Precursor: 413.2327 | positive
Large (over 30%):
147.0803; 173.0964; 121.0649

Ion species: [M+H-H2O]+. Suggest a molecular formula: C25H34O6. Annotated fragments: 173.0964 C12H13O+; 147.0803 C10H11O+; 121.0649 C8H9O+. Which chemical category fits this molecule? Hydroxysteroids. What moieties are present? ketone; alcohol; steroid-type tetracycle. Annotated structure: CCCC1OC2CC3C4CCC5=CC(=O)C=CC5(C)C4C(O)CC3(C)C2(C(=O)CO)O1. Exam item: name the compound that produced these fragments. budesonide. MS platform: Orbitrap ID-X. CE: NCE 20/30/60 merged.
